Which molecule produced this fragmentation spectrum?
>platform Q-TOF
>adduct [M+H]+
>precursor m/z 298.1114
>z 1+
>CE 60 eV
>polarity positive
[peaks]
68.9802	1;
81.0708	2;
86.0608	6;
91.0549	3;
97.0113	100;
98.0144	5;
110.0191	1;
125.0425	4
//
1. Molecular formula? C14H19NO4S
2. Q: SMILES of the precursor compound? CC(Cc1cccs1)C(=O)N1CCOC(CC(=O)O)C1
